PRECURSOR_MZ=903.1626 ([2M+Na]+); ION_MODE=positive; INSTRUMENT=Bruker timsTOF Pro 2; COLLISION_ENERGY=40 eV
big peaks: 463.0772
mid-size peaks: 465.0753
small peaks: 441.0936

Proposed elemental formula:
C22H20N2O4S2
